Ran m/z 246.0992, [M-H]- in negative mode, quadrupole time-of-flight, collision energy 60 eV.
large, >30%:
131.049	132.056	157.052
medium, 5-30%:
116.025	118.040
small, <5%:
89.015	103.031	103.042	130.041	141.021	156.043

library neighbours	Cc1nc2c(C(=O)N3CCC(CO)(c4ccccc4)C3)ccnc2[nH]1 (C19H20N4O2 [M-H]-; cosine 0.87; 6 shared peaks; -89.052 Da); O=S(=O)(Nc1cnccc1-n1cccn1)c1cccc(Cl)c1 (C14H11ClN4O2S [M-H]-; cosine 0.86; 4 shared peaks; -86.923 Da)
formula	C11H13N5O2
fragments	157.052 C8H5N4-; 132.056 C7H6N3-; 118.040 C6H4N3-; 116.025 C6H2N3-; 103.031 C6H3N2-
name	1,3-dimethyl-1-{3-methyl-1H-pyrazolo[3,4-b]pyridine-5-carbonyl}urea
smiles	CNC(=O)N(C)C(=O)c1cnc2[nH]nc(C)c2c1
